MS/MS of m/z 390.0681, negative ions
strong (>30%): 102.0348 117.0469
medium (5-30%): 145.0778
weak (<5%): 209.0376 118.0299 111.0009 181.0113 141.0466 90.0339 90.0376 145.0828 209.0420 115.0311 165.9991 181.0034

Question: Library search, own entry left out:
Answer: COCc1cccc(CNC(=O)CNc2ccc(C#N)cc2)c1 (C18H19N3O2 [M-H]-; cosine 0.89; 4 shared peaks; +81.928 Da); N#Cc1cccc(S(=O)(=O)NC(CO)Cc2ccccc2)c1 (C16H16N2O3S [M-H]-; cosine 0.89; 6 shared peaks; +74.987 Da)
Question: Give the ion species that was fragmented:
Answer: [M-H]-
Question: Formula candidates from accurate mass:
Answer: C18H18ClN3O3S (-0.9 ppm), C16H12ClF2N7O (-1.6 ppm), C12H18F4N3O3PS (+2.8 ppm), C12H20Cl2F5NO3 (+3.4 ppm); 173 CHNOPSFCl formulas within 10 ppm
Question: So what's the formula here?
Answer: C18H18ClN3O3S
Question: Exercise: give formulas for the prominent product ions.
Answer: 102.0348 C7H4N-
Question: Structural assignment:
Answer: CCN(CC(=O)NCc1ccc(Cl)cc1)S(=O)(=O)c1cccc(C#N)c1
Question: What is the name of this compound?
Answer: N-[(4-chlorophenyl)methyl]-2-(N-ethyl-3-cyanobenzenesulfonamido)acetamide
Question: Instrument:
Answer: Bruker timsTOF Pro 2
Question: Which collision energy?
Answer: 60 eV
Question: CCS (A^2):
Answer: 194.2
